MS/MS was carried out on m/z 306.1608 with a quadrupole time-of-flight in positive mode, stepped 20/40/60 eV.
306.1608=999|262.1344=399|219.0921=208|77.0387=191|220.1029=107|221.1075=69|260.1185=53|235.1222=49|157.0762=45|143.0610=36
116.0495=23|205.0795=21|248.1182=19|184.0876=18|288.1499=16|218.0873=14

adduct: [M+H]+
candidate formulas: C7H22F2N7O2P (-1.8 ppm), C19H19N3O (+2.3 ppm), C13H21F2N3O3 (-5.2 ppm), C8H21F2N5O5 (+8.0 ppm); 22 CHNOPSFCl formulas within 10 ppm
formula: C19H19N3O
fragments: 262.1344 C17H16N3+; 219.0921 C15H11N2+; 77.0387 C6H5+
diagnostic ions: 77.0387 = phenyl
smiles: n1c(N2CCOCC2)nc2ccccc2c1-c1cccc(C)c1
